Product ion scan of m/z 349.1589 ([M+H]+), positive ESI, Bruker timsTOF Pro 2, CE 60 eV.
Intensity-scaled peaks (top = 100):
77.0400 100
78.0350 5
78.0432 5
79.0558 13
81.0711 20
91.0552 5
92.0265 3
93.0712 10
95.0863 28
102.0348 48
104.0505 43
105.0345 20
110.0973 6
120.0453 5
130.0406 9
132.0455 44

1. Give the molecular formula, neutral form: C18H24N2O3S
2. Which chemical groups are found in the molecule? sulfonamide; benzene ring; pyrrolidine
3. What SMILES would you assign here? o1nc(CS(=O)(=O)N2CCCC2C2CCCCC2)c2ccccc12
